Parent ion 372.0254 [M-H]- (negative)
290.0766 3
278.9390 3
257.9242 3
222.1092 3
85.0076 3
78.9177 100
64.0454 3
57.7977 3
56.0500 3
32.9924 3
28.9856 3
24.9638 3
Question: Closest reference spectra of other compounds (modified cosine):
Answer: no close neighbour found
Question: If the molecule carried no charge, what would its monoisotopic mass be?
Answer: 373.0325
Question: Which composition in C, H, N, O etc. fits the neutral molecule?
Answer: C15H17BrFNO4
Question: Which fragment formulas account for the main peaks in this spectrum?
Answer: 78.9177 Br-
Question: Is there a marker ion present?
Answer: 78.9177 = bromide
Question: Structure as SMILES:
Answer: O=C(O)CCN(CC1CCCO1)C(=O)c1cc(F)cc(Br)c1
Question: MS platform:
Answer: Bruker timsTOF Pro 2
Question: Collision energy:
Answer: 60 eV
Question: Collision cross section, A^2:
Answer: 187.5
